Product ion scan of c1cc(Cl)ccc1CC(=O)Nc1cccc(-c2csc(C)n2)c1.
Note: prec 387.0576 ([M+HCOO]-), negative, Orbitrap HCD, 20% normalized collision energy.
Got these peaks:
[
341.052 1.00 = C18H14ClN2OS-,
125.016 0.29 = C7H6Cl-,
44.998 0.09
]
